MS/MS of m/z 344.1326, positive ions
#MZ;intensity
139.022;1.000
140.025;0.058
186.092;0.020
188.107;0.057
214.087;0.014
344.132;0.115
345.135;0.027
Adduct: [M+H]+
Formula: C19H21NO3S
Smiles: Cc1cc(C(=O)N2CC(CCC(=O)O)Cc3ccccc32)c(C)s1
Instrument: Bruker timsTOF Pro 2
Collision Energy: 20 eV
Ccs: 177.7
